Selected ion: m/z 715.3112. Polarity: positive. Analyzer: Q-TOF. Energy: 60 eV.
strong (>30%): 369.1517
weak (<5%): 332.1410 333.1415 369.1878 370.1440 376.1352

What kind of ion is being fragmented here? [2M+Na]+. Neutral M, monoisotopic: 346.1617. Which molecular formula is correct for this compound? C15H21F3N4O2. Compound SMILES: CCN(CC(F)(F)F)C(=O)C1CCCN(C(=O)c2cn[nH]c2C)C1.
